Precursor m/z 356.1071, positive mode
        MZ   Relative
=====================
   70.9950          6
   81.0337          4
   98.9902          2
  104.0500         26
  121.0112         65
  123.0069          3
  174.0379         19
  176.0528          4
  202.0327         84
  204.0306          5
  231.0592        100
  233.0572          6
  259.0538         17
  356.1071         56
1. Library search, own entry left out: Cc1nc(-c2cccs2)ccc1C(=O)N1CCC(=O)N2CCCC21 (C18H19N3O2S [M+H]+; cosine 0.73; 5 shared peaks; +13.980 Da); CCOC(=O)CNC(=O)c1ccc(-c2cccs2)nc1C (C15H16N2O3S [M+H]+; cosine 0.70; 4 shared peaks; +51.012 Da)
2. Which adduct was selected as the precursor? [M+H]+
3. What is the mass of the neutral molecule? 355.0991
4. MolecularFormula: C18H17N3O3S
5. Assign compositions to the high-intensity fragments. 259.0538 C13H11N2O2S+; 231.0592 C12H11N2OS+; 202.0327 C11H8NOS+; 174.0379 C10H8NS+; 81.0337 C5H5O+
6. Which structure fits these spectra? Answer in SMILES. Cc1nc(-c2ccccc2)sc1C(=O)NCC(=O)NCc1ccco1
7. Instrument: Bruker timsTOF Pro 2
8. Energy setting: 20/40/60 eV combined
9. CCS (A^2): 194.8
